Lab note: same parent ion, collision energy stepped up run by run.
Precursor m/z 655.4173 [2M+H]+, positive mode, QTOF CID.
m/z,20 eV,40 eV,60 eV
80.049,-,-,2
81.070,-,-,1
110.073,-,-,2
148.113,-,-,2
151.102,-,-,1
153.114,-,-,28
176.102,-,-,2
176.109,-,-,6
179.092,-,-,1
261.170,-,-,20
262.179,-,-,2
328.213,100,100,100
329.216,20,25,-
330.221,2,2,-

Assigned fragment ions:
328.213 C18H26N5O+; 261.170 C14H21N4O+; 153.114 C7H13N4+
Write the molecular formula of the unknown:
C18H25N5O
Deduced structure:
CCc1nnc2n1CCN(C(=O)C1CCC(n3cccc3)CC1)C2
